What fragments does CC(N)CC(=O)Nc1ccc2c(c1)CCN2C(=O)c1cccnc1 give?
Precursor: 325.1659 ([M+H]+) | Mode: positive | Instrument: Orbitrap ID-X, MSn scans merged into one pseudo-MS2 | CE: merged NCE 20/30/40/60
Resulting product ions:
big peaks (above 30% of base peak) at m/z 106.0286 [C6H4NO+],108.0443 [C6H6NO+],240.1133 [C14H14N3O+],282.1241 [C16H16N3O2+].
mid-size peaks (5-30%) at m/z 44.0494 [C2H6N+],51.0229 [C4H3+],78.0337 [C5H4N+],80.0493 [C5H6N+],133.0759 [C8H9N2+],134.0838 [C8H10N2+],223.0868 [C14H11N2O+],264.1132 [C16H14N3O+],325.1660 [C18H21N4O2+].
small peaks (below 5%) at m/z 53.0385 [C4H5+],79.0415 [C5H5N+],96.0442,175.0868 [C10H11N2O+],176.0946 [C10H12N2O+],238.0976 [C14H12N3O+].
